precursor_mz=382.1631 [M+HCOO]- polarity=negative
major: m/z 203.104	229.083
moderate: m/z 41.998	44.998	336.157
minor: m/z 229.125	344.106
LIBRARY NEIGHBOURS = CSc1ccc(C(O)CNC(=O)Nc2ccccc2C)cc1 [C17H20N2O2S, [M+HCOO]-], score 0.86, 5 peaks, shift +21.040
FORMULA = C17H19N7O
PRECURSOR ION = C18H20N7O3-
SMILES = c1ccnn1-c1ccc(NCCNC(=O)Nc2ccc(C)cc2)nn1
INSTRUMENT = Orbitrap ID-X
COLLISION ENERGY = NCE 20
